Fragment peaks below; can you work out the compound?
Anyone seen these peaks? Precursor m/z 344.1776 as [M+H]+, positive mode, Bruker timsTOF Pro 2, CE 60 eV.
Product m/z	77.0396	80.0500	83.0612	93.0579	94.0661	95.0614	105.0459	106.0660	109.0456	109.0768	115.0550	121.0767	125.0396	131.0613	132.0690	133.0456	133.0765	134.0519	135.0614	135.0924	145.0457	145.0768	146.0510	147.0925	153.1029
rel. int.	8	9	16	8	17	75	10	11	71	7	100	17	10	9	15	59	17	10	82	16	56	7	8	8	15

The [M+H]+ assignment implies a neutral mass of 344.1776 - 1.0073 = 343.1703 Da.
Formula: C19H22FN3O2, +2.1 ppm, RDBE 10 (one of 46 candidates at 10 ppm).
MS2 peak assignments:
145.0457 C10H6F+, loss of C9H17N3O2
135.0614 C9H8F+, loss of C10H15N3O2
133.0765 C8H9N2+, loss of C11H14FNO2
133.0456 C9H6F+, loss of C10H17N3O2
109.0456 C7H6F+, loss of C12H17N3O2; fluorobenzyl
For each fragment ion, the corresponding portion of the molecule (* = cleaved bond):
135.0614 *CC=Cc1ccccc1F
133.0456 *CC=Cc1ccccc1F
The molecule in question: 4-(2-fluorophenyl)-1-[(3S,4R)-3-(hydroxymethyl)-4-(1-methyl-1H-pyrazol-4-yl)pyrrolidin-1-yl]but-3-en-1-one (C19H22FN3O2), SMILES C(=O)(CC=Cc1ccccc1F)N1CC(CO)C(c2cnn(C)c2)C1.
